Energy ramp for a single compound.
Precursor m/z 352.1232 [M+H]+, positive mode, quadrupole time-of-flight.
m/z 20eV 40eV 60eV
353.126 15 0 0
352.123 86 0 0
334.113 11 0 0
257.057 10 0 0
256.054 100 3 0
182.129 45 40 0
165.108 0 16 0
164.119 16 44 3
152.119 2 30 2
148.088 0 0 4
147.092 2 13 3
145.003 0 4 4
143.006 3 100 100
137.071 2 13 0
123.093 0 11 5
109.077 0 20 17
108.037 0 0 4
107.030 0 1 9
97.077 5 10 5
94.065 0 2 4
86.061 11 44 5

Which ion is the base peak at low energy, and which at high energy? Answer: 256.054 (C12H12ClFNO2+) and 143.006 (C7H5ClF+), respectively.
FORMULA: C17H19ClFN3O2
NAME: 2-(3-chloro-2-fluorophenyl)-N-[(2R,3S)-2-(1,3-dimethyl-1H-pyrazol-4-yl)oxolan-3-yl]acetamide
SMILES: c1ccc(CC(=O)NC2CCOC2c2cn(C)nc2C)c(F)c1Cl
